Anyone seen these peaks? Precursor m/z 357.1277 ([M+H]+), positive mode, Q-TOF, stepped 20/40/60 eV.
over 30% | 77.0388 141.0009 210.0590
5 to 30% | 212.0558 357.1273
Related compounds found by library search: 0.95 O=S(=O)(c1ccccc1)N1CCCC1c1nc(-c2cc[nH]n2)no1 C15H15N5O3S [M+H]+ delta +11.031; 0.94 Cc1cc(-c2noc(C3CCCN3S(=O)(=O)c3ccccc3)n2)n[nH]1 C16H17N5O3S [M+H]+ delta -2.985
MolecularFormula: C19H20N2O3S
Identify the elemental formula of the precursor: C19H21N2O3S+
Which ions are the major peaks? 210.0590 C10H12NO2S+; 141.0009 C6H5O2S+; 77.0388 C6H5+
What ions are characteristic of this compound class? 77.0388 = phenyl
Degrees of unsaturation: 11
Assigned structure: c1cccc2c1N(C(=O)C1CCCN1S(=O)(=O)c1ccccc1)CC2
